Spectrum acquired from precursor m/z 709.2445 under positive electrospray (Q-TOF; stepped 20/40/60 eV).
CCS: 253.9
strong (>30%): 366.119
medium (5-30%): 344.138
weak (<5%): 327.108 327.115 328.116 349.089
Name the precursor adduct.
[2M+Na]+
What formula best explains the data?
C16H17N5O4
